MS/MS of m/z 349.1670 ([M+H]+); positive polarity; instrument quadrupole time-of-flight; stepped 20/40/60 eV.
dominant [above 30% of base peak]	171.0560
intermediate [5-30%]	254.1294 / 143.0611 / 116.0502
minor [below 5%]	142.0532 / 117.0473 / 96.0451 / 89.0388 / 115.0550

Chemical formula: C20H20N4O2
2D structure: O=C(c1ccc(-n2cccn2)cc1)N1CCC(Oc2ccccn2)CC1
